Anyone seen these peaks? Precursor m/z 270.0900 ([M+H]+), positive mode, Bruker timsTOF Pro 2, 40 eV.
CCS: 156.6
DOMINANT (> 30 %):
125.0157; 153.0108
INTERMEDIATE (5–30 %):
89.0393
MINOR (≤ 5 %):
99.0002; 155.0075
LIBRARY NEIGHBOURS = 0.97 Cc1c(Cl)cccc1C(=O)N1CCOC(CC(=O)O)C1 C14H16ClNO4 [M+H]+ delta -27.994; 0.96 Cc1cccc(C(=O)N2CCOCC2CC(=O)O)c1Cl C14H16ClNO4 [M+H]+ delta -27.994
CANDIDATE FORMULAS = C13H16ClNO3 (+3.2 ppm), C19H11NO (-5.0 ppm), C11H13ClFN5 (-6.0 ppm), C8H16FN3O4S (-6.8 ppm); 27 CHNOPSFCl formulas within 10 ppm
FORMULA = C13H16ClNO3
PRECURSOR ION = C13H17ClNO3+
RDBE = 6
SMILES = CCC(C(=O)O)N(C)C(=O)c1ccc(C)cc1Cl
